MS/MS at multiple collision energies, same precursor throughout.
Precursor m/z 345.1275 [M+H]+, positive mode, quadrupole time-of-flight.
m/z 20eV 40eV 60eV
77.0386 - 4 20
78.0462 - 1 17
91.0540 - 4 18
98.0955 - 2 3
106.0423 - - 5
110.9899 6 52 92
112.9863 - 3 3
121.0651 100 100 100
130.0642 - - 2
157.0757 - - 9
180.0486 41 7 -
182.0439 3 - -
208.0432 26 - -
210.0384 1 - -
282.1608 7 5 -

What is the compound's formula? C18H20N2O3S. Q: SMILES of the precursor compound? COc1ccc(CNC(=O)C2CCCN2C(=O)c2cccs2)cc1.
